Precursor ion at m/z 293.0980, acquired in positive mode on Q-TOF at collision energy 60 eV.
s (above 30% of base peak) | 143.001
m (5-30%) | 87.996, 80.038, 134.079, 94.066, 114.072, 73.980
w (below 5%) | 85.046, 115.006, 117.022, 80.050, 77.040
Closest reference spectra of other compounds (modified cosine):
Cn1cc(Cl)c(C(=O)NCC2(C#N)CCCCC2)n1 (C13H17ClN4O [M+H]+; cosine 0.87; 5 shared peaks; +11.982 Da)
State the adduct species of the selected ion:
[M+H]+
Molecule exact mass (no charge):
292.0902
What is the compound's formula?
C11H15ClF2N4O
What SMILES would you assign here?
c1(C(=O)NCC2CCNCC2(F)F)c(Cl)cnn1C
Proposed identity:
4-chloro-N-[(3,3-difluoropiperidin-4-yl)methyl]-1-methyl-1H-pyrazole-5-carboxamide
